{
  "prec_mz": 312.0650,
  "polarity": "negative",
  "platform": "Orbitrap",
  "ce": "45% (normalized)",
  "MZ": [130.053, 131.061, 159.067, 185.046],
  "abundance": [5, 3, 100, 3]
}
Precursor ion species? [M-H]-
What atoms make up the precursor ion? C15H11ClN5O-
Fragment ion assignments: 159.067 C8H7N4-
Assignment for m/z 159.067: C8H7N4-
Seeing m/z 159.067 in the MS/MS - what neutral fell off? C7H4ClNO
MolecularFormula: C15H12ClN5O
Notes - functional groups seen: amide; benzene ring; pyridine; aryl chloride
Structure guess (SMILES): O=C(Cc1nc(-c2ccccn2)n[nH]1)Nc1ccc(Cl)cc1
